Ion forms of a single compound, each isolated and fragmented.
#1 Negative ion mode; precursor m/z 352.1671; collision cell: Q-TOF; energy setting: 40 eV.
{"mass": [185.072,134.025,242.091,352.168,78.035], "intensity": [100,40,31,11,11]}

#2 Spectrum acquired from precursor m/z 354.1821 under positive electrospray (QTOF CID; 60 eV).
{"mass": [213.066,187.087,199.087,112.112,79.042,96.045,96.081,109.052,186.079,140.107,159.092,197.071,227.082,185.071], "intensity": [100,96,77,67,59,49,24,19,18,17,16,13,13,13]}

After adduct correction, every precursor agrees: 353.1744 from 352.1671 as [M-H]-, 353.1748 from 354.1821 as [M+H]+.
- What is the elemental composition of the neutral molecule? C20H23N3O3
- Give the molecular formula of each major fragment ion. from the [M+H]+ precursor, 213.066 C12H9N2O2+, 199.087 C12H11N2O+, 187.087 C11H11N2O+, 112.112 C7H14N+, 79.042 C5H5N+
- Structure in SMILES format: c1cnccc1Oc1ccc(NC(=O)CN2CCCCCCC2=O)cc1
